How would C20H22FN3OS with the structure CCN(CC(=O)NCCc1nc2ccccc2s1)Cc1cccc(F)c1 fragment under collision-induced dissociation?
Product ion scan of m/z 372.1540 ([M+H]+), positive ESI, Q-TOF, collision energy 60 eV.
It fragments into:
```
109.0452   1000 C7H6F+
162.0377   116 C9H8NS+
83.0292   61
109.0111   38
```
Collision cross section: 185.4
